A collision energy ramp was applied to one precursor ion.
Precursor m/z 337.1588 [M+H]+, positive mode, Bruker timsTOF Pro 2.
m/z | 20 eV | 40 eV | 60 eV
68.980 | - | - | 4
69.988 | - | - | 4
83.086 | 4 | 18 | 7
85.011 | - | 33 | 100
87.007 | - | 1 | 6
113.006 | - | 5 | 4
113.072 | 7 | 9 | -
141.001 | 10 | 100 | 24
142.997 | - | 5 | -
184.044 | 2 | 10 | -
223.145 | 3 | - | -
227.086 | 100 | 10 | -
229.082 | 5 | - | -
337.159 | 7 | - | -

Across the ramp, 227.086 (C10H15N2O2S+) is the base peak at the low end and 85.011 (C4H5S+) at the high end.
Fragments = 227.086 C10H15N2O2S+, 141.001 C6H5O2S+, 85.011 C4H5S+, 83.086 C6H11+
Formula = C17H24N2O3S
Smiles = CSc1ccc(C(=O)N2CCN(C(=O)CC3CCCC3)CC2)o1
